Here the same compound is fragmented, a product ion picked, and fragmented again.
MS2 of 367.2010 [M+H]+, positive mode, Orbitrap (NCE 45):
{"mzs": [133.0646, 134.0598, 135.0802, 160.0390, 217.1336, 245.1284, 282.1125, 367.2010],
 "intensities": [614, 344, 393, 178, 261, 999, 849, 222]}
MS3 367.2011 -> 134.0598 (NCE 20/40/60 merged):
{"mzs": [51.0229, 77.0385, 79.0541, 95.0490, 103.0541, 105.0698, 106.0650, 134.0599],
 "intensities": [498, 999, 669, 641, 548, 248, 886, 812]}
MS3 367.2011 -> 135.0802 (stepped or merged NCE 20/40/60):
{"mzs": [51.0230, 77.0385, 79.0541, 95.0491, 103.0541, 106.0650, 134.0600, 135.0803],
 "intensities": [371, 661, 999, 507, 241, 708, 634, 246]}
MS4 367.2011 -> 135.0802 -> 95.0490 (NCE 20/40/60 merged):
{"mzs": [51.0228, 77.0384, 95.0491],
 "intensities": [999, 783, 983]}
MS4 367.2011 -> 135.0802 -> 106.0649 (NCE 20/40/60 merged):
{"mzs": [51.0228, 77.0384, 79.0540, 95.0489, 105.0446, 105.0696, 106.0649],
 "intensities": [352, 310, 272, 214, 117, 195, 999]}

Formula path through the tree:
C22H27N2O3+ -(C14H19NO2)-> C8H8NO+
C22H27N2O3+ -(C13H16N2O2)-> C9H11O+ -(C3H4)-> C6H7O+
Predicted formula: C22H26N2O3
Structure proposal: N1(C(=O)c2cccc(NC(=O)COc3cccc(CC)c3)c2)CCCCC1
